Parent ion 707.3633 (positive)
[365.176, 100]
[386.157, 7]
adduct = [2M+Na]+
formula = C16H24F2N4O2
precursor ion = C32H48F4N8NaO4+
instrument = Bruker timsTOF Pro 2
collision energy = 60 eV
ccs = 253.1
